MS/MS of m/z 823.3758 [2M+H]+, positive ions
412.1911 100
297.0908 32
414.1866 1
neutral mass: 411.1828
formula: C19H29N3O5S
instrument: Bruker timsTOF Pro 2
collision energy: 20/40/60 eV combined
ccs: 291.4
